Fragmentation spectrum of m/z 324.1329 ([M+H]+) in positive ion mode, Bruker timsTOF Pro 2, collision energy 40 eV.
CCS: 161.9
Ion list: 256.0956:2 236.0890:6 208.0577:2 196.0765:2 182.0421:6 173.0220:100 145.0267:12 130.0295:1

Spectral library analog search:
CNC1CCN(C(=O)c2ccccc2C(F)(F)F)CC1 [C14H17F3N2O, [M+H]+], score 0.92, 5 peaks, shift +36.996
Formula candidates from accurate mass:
C11H22FN5OS2 (+2.0 ppm), C16H16F3N3O (+3.3 ppm), C17H22ClNO3 (-9.9 ppm); 42 CHNOPSFCl formulas within 10 ppm
Molecular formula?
C16H16F3N3O
Assign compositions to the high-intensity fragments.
236.0890 C13H12F2NO+, 182.0421 C9H6F2NO+, 173.0220 C8H4F3O+, 145.0267 C7H4F3+
Anyone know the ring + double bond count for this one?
9
Deduced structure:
O=C(c1ccccc1C(F)(F)F)N1CCCC(n2cccn2)C1
